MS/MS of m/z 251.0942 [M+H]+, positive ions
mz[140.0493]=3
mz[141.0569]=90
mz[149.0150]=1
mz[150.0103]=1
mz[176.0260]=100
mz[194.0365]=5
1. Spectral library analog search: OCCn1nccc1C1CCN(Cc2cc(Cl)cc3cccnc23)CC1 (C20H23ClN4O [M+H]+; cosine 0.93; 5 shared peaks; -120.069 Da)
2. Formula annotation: C13H15ClN2O
3. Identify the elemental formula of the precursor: C13H16ClN2O+
4. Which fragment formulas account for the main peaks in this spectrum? 176.0260 C10H7ClN+; 141.0569 C10H7N+; 140.0493 C10H6N+
5. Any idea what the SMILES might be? CC(O)CNCc1ccc(Cl)c2cccnc12
6. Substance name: 1-{[(5-chloroquinolin-8-yl)methyl]amino}propan-2-ol
7. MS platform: Orbitrap ID-X
8. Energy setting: NCE 60%
